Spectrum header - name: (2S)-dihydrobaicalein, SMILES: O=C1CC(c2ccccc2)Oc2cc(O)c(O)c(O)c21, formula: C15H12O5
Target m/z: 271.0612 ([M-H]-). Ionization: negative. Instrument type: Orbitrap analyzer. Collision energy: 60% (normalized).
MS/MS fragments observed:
(124.0168, 999) "C6H4O3-"
(139.0040, 360) "C6H3O4-"
(65.0031, 348)
(111.0089, 330) "C5H3O3-"
(136.9883, 320) "C6HO4-"
(152.0119, 317) "C7H4O4-"
(173.0613, 211)
(243.0674, 203) "C14H11O4-"
(95.0139, 141) "C5H3O2-"
(225.0566, 132) "C14H9O3-"
(41.0030, 87) "C2HO-"
(123.0090, 84) "C6H3O3-"
(157.0664, 69)
(68.9980, 63) "C3HO2-"
(201.0565, 61) "C12H9O3-"
(181.0665, 55) "C13H9O-"
(108.0217, 52) "C6H4O2-"
(96.9932, 50)
(171.0820, 48) "C12H11O-"
(67.0187, 48)
